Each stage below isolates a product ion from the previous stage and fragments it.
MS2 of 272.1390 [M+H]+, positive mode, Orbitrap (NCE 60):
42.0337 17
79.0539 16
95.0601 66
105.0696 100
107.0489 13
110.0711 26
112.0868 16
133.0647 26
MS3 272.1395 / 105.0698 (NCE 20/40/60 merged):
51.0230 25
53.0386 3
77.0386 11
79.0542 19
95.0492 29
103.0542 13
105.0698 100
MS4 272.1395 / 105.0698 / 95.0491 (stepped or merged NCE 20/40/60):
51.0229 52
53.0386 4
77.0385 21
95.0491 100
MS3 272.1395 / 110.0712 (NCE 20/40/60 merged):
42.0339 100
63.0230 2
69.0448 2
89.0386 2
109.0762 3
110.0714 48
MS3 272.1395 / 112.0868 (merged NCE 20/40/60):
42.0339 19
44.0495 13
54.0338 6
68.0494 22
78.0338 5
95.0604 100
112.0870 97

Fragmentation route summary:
C15H18N3O2+, minus C7H9N3O2 gives C8H9+
C15H18N3O2+, minus C10H10O2 gives C5H8N3+
C15H18N3O2+, minus C10H8O2 gives C5H10N3+
- What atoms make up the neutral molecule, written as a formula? C15H17N3O2
- Propose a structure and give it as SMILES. Cc1n[nH]c(C)c1NC(=O)C1COc2ccccc2C1
